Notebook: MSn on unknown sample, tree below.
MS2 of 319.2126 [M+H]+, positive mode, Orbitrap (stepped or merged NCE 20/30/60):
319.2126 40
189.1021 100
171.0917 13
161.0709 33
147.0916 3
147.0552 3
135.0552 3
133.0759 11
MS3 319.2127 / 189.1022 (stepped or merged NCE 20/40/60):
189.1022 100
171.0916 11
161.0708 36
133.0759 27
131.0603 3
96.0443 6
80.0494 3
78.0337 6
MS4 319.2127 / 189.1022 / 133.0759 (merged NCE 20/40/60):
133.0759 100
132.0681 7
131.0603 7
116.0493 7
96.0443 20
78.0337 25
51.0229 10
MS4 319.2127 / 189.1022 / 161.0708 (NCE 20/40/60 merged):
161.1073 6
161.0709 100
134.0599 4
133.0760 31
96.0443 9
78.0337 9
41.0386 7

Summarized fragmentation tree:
C17H27N4O2+, minus C6H14N2O gives C11H13N2O+, minus C3H4O gives C8H9N2+
C17H27N4O2+, minus C6H14N2O gives C11H13N2O+, minus C2H4 gives C9H9N2O+
Composition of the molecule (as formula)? C17H26N4O2. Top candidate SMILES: O=C(c1cccnc1N1CCCCC1)N1CCN(CCO)CC1.
